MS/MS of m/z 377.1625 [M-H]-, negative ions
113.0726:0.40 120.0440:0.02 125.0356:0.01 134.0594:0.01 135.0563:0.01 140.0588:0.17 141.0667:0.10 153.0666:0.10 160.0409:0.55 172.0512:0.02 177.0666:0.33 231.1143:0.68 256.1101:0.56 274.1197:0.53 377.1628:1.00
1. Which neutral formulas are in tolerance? C21H22N4O3 (+1.5 ppm), C21H22F4N2 (-5.6 ppm), C10H24F2N6O7 (+6.1 ppm), C11H26N10OS2 (-9.2 ppm); 89 CHNOPSFCl formulas within 10 ppm
2. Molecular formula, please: C21H22N4O3
3. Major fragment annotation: 256.1101 C14H14N3O2-, 231.1143 C13H15N2O2-, 160.0409 C9H6NO2-
4. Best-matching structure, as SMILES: CC(C)C(NC(=O)CNC(=O)c1ccccc1)c1nc(-c2ccccc2)no1
5. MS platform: Bruker timsTOF Pro 2
6. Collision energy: 20 eV
7. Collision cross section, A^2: 200.2
